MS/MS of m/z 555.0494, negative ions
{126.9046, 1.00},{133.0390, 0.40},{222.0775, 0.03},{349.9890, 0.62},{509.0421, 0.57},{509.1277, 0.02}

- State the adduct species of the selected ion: [M+HCOO]-
- What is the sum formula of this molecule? C18H19IN6O4
- What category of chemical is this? Nucleosides, nucleotides, and analogues / Purine nucleosides
- Name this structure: Ib-meca
- Structure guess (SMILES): CNC(=O)C1OC(n2cnc3c(NCc4cccc(I)c4)ncnc32)C(O)C1O
- MS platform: Orbitrap ID-X
- Which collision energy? stepped or merged NCE 15/20/60
